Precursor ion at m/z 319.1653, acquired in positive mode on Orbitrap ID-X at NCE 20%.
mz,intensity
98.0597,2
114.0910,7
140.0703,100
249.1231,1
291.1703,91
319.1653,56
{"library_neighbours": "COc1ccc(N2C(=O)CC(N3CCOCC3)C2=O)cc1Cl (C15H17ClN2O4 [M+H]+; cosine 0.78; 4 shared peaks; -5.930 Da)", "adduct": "[M+H]+", "candidate_formulas": "C17H22N2O4 (+0.2 ppm), C13H26F3O3P (+2.7 ppm), C12H23ClN6O2 (+2.9 ppm); 18 CHNOPSFCl formulas within 5 ppm", "formula": "C17H22N2O4", "fragments": "291.1703 C16H23N2O3+; 140.0703 C7H10NO2+; 114.0910 C6H12NO+", "neutral_losses": "CO (carbon monoxide) to 291.1703", "smiles": "C1CN(C2CC(=O)N(c3ccccc3OCCC)C2=O)CCO1"}
